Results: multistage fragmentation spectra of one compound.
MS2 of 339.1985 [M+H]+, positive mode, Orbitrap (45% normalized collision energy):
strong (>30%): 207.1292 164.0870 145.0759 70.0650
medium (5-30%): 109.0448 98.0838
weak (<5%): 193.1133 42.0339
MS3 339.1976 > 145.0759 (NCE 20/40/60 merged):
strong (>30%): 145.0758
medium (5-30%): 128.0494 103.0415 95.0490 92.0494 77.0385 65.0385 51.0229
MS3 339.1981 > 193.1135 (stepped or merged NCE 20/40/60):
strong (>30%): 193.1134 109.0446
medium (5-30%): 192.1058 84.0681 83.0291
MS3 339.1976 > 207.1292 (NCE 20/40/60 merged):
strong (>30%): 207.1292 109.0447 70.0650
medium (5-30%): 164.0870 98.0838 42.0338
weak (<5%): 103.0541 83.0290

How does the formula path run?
C20H24FN4+ -(C11H15FN2)-> C9H9N2+
C20H24FN4+ -(C9H10N2)-> C11H14FN2+
C20H24FN4+ -(C8H8N2)-> C12H16FN2+
{"formula": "C20H23FN4", "smiles": "C1CN(Cc2nc3ccccc3n2C)CCN1Cc1cccc(F)c1"}
